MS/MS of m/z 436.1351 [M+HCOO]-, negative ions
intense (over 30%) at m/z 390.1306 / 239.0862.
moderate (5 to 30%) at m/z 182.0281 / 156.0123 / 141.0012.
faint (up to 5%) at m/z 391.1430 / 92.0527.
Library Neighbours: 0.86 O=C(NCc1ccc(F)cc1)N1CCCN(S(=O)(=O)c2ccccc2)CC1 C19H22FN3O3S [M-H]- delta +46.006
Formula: C19H22FN3O3S
Fragments: 390.1306 C19H21FN3O3S-, 239.0862 C11H15N2O2S-, 182.0281 C8H8NO2S-, 156.0123 C6H6NO2S-, 141.0012 C6H5O2S-
Neutral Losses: CH2O2 (formic acid from the adduct) to 390.1306
Groups: sulfonamide, urea, benzene ring, aryl fluoride
Smiles: O=C(NCc1cccc(F)c1)N1CCCN(S(=O)(=O)c2ccccc2)CC1
Name: 4-(benzenesulfonyl)-N-[(3-fluorophenyl)methyl]-1,4-diazepane-1-carboxamide
Instrument: Bruker timsTOF Pro 2
Collision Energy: stepped 20/40/60 eV
Ccs: 193.5
